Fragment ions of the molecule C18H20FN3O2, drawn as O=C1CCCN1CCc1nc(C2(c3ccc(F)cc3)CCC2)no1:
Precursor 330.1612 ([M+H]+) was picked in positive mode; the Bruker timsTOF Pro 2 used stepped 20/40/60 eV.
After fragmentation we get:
ABUNDANT [above 30% of base peak] | 109.045	121.045	149.076	245.109
LESS ABUNDANT [5-30%] | 86.061	98.061	101.039	134.053	140.071	147.061	163.067	174.072	191.098	330.162
LOW ABUNDANCE [below 5%] | 129.070	192.082
